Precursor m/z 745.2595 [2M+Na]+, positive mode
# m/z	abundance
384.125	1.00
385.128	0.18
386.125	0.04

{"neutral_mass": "361.1348", "formula": "C19H23NO4S", "fragments": "384.125 C19H23NNaO4S+", "instrument": "Bruker timsTOF Pro 2", "collision_energy": "20 eV", "ccs": "271.8"}
